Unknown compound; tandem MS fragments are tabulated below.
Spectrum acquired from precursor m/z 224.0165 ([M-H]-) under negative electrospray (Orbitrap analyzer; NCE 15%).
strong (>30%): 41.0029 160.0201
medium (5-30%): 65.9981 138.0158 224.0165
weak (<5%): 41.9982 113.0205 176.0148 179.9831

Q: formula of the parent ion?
C10H4F2NO3-
Peak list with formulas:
160.0201 C9H3FNO-; 65.9981 C3NO-
Give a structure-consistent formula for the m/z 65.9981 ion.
C3NO-
Which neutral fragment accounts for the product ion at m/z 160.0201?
CHFO2
Which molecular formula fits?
C10H5F2NO3
Unsaturation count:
8
Tentative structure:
O=C(O)c1cc(-c2c(F)cccc2F)no1
Identified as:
3-(2,6-difluorophenyl)-1,2-oxazole-5-carboxylic acid
